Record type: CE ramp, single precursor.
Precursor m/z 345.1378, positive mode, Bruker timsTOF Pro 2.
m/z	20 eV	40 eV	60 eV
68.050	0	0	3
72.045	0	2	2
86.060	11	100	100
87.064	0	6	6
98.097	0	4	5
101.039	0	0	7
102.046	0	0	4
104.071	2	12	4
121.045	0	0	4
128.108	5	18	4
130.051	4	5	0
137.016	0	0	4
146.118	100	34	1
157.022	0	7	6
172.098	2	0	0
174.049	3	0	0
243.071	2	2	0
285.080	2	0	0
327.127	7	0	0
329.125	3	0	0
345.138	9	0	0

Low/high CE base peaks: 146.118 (C7H16NO2+) / 86.060 (C4H8NO+).
Adduct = [M+H]+
Fragments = 146.118 C7H16NO2+, 128.108 C7H14NO+, 86.060 C4H8NO+
Formula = C16H22ClFN2O3
Smiles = CC(O)CC1COCCN1C(=O)NCCc1c(F)cccc1Cl
Name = N-[2-(2-chloro-6-fluorophenyl)ethyl]-3-(2-hydroxypropyl)morpholine-4-carboxamide
